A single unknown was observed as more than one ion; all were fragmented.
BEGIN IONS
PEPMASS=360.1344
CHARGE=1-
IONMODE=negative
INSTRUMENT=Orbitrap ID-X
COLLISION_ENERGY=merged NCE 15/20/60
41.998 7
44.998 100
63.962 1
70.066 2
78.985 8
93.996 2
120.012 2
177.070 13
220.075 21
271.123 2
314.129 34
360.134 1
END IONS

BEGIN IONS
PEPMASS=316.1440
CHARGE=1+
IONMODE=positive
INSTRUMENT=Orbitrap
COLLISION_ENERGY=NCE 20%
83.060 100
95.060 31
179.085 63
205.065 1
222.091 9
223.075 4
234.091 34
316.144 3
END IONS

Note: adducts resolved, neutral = 315.1362 from 360.1344 as [M+HCOO]-; 315.1367 from 316.1440 as [M+H]+.
formula: C12H21N5O3S
fragments: from the [M+HCOO]- precursor, 314.129 C12H20N5O3S-, 220.075 C7H14N3O3S-, 177.070 C6H13N2O2S-, 78.985 CH3O2S-, 41.998 CNO-
smiles: Cc1[nH]ncc1CNC(=O)N1CCCN(S(C)(=O)=O)CC1
